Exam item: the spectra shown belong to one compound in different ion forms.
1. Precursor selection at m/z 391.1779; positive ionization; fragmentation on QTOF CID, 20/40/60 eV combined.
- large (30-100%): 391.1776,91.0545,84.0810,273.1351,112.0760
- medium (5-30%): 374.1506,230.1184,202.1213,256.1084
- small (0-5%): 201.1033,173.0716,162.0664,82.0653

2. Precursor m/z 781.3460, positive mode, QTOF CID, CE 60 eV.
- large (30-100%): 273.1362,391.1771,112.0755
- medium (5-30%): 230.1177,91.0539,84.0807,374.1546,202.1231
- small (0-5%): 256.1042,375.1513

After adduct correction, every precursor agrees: 390.1706 from 391.1779 as [M+H]+, 390.1694 from 781.3460 as [2M+H]+.
Proposed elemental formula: C22H22N4O3
Identify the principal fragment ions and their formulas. from the [2M+H]+ precursor, 391.1771 C22H23N4O3+, 273.1362 C14H17N4O2+, 112.0755 C6H10NO+, 91.0539 C7H7+, 84.0807 C5H10N+
Resolved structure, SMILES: c1cc(-c2noc(C3CCCN(C(=O)Cc4ccccc4)C3)n2)ccc1C(N)=O
